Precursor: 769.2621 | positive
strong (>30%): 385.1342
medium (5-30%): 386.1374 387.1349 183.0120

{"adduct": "[2M+H]+", "formula": "C19H20N4O3S", "instrument": "Bruker timsTOF Pro 2", "collision_energy": "60 eV", "ccs": "252.6"}
